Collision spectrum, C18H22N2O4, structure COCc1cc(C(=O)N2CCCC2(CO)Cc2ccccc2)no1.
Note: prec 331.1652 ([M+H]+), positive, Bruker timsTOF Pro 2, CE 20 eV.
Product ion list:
91.0544:32 97.0650:28 129.0708:17 131.0861:31 157.0618:21 157.1004:78 169.0616:27 205.1013:18 287.1757:11 313.1554:100 331.1658:10
